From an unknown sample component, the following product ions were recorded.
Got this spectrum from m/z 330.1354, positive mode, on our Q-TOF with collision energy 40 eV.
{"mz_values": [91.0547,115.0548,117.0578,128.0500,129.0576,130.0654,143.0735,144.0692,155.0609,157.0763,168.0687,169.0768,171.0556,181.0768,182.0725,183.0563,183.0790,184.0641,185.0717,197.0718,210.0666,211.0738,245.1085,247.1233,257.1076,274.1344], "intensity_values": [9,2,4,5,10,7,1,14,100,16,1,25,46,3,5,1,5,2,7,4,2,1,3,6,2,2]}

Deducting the [M+H]+ adduct from the precursor gives 330.1354 - 1.0073 = 329.1281 Da.
Q: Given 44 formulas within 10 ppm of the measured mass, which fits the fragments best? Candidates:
C19H15N5O +1.4 ppm, 100%
C16H16FN5O2 -2.1 ppm, 99%
C17H20N3O2P -3.6 ppm, 98%
C18H20ClN3O -4.2 ppm, 95%
C16H19N5OS -8.8 ppm, 95%
Equal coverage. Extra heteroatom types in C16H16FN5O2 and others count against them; C19H15N5O stands (+1.4 ppm, RDBE 15).
Peak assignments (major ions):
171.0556 C10H7N2O+, loss of C9H9N3
155.0609 C10H7N2+, loss of C9H9N3O
144.0692 C9H8N2+, loss of C10H8N3O
130.0654 C9H8N+, loss of C10H8N4O
129.0576 C9H7N+, loss of C10H9N4O
128.0500 C9H6N+, loss of C10H10N4O
91.0547 C7H7+, loss of C12H9N5O; benzyl/tropylium
Fragments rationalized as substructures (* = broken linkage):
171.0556 *C(=O)Nc1cccc2cnccc12
144.0692 *Nc1cccc2cnccc12
130.0654 *c1cccc2cnccc12
129.0576 *c1cccc2cnccc12
So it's O=C(Nc1cccc2cnccc12)c1cn(Cc2ccccc2)nn1, which fits C19H15N5O.
